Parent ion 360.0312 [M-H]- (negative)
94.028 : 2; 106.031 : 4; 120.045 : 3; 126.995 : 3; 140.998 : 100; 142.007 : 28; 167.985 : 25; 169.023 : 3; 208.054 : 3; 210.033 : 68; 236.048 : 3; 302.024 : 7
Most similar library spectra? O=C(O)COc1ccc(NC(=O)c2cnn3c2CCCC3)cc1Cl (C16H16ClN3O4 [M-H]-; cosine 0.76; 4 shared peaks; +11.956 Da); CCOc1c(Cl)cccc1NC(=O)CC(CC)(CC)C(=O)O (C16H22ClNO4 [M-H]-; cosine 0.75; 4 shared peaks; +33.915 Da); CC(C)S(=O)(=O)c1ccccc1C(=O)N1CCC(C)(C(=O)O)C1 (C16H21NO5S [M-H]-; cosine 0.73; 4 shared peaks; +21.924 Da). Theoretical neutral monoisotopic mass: 361.0387. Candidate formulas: C8H15Cl2FN7O2P (-0.3 ppm), C14H16ClNO6S (-0.6 ppm), C8H8F5N7O2S (+1.2 ppm), C21H6F3NO2 (+9.5 ppm); 143 CHNOPSFCl formulas within 10 ppm. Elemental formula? C14H16ClNO6S. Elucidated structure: c1c(NC(=O)CC2CCS(=O)(=O)C2)ccc(OCC(=O)O)c1Cl. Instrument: Bruker timsTOF Pro 2. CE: 60 eV. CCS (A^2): 193.9.
